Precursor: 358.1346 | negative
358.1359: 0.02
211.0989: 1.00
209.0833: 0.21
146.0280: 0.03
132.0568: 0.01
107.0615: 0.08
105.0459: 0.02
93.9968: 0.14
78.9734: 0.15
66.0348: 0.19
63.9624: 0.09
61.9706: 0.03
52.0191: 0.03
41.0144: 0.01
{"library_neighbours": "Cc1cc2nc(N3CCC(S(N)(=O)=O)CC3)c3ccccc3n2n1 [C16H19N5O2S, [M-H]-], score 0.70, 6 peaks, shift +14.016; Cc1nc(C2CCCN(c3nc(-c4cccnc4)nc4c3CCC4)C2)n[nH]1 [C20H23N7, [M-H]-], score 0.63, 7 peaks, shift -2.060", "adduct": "[M-H]-", "candidate_formulas": "C17H21N5O2S (+0.8 ppm), C25H17N3 (-1.0 ppm), C14H19F6N3O (-3.8 ppm); 32 CHNOPSFCl formulas within 5 ppm", "formula": "C17H21N5O2S", "precursor_ion": "C17H20N5O2S-", "rdbe": "10", "smiles": "CS(=O)(=O)NC1CC(Nc2nc(-c3cccnc3)nc3c2CCC3)C1", "instrument": "Orbitrap ID-X, MSn scans merged into one pseudo-MS2", "collision_energy": "NCE 20/30/40/60 merged"}
